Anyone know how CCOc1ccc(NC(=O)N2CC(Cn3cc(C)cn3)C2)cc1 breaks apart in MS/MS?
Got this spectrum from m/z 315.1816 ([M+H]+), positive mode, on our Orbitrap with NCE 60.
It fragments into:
STRONG: 95.0600,178.0974 | MEDIUM: 96.0440,121.0757,135.0914 | WEAK: 68.0491,70.0647,108.0440,108.0803,122.0835,150.0911,152.1179
